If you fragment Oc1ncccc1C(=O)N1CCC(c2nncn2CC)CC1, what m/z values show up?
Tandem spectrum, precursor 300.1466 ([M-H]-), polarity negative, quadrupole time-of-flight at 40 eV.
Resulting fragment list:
(82.042;0.02)[C3H4N3-]  (93.022;0.08)  (94.030;0.50)[C5H4NO-]  (119.024;0.05)[C6H3N2O-]  (122.025;0.05)[C6H4NO2-]  (122.072;0.10)[C6H8N3-]  (134.072;0.04)[C7H8N3-]  (137.034;0.15)[C6H5N2O2-]  (149.086;0.02)  (151.099;1.00)[C7H11N4-]  (163.050;0.09)  (230.092;0.04)  (300.148;0.66)[C15H18N5O2-]
Ion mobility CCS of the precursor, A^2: 170.5
